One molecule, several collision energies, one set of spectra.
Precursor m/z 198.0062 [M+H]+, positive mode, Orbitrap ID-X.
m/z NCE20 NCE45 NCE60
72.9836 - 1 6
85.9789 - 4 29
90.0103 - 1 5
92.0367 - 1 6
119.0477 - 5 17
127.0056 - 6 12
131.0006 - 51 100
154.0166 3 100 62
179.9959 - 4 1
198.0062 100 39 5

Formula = C7H4ClN3O2
Name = 6-chloroimidazo[1,2-a]pyrimidine-3-carboxylic acid
Smiles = O=C(O)c1cnc2ncc(Cl)cn12
